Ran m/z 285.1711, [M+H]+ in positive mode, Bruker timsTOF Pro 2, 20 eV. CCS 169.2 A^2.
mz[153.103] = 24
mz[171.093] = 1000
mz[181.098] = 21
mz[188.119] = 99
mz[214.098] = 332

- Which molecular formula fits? C16H20N4O
- Assigned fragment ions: 214.098 C12H12N3O+, 188.119 C11H14N3+, 171.093 C11H11N2+
- Which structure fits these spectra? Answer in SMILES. Cn1ccnc1C(NC(=O)NCC1CC1)c1ccccc1
- Record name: 3-(cyclopropylmethyl)-1-[(1-methyl-1H-imidazol-2-yl)(phenyl)methyl]urea
